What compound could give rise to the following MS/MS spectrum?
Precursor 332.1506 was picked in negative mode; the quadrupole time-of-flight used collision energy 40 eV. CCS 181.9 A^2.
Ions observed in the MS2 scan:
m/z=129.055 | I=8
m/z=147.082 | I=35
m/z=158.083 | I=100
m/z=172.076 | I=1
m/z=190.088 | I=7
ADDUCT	[M-H]-
FORMULA	C18H23NO5
SMILES	N(CC1(C(=O)O)CCOCC1)C(=O)C1COc2cc(C)c(C)cc21
